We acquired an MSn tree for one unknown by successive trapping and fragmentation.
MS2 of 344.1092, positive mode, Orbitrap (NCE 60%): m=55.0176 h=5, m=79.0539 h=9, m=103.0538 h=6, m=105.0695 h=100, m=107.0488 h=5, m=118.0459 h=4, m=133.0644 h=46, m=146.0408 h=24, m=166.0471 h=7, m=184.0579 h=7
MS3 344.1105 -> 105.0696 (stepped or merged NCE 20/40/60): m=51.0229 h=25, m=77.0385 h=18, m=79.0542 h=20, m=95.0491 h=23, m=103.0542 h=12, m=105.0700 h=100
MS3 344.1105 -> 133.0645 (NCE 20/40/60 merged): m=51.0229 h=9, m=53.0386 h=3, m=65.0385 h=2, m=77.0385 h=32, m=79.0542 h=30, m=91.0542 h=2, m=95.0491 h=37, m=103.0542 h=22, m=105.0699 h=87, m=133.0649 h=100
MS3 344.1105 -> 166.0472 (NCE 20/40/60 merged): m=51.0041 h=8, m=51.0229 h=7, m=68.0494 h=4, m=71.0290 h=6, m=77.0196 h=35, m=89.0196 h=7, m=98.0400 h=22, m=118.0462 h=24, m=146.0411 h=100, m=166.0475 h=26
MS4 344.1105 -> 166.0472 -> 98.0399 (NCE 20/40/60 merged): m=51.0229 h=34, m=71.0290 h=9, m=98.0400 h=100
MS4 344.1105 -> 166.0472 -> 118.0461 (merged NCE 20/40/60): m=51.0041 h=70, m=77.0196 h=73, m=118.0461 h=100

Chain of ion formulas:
C16H17F3NO4+ -(C8H8F3NO4)-> C8H9+
C16H17F3NO4+ -(C7H8F3NO3)-> C9H9O+
C16H17F3NO4+ -(C10H10O3)-> C6H7F3NO+ -(CHFO)-> C5H6F2N+
ADDUCT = [M+H]+
FORMULA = C16H16F3NO4
SMILES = FC(F)(F)C1(C(=O)O)CCN(C(=O)C2COc3ccccc3C2)C1
